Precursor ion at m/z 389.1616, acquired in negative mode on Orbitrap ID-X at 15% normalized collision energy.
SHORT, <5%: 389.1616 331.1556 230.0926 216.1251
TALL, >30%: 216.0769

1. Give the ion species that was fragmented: [M-H]-
2. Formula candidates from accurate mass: C15H32Cl2N2O5 (+0.1 ppm), C22H22N4O3 (-0.8 ppm), C11H27FN6O6S (-2.1 ppm), C13H31ClN4O5S (-3.8 ppm); 54 CHNOPSFCl formulas within 5 ppm
3. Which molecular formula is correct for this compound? C22H22N4O3
4. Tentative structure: c1(-c2nc(COC)cc(=O)n2CC(=O)Nc2ccc3c(c2)CCC3)ccncc1
